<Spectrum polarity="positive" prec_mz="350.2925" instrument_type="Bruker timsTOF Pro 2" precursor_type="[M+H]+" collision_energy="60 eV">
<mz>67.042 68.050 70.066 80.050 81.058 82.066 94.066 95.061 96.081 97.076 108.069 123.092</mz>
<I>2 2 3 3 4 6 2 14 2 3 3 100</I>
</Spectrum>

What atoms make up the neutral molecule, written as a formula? C19H35N5O
Canonical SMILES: CCc1nn(C)cc1CN1CCN(CC2CN(C(C)C)CCO2)CC1
Assigned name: 2-({4-[(3-ethyl-1-methyl-1H-pyrazol-4-yl)methyl]piperazin-1-yl}methyl)-4-(propan-2-yl)morpholine
